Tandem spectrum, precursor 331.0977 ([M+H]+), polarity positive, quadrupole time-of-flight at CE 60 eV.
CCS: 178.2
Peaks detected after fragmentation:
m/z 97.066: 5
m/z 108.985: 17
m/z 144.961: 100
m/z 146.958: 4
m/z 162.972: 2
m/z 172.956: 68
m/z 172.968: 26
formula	C15H20Cl2N2O2
smiles	CN(C)C1(CNC(=O)c2ccc(Cl)c(Cl)c2)CCOCC1
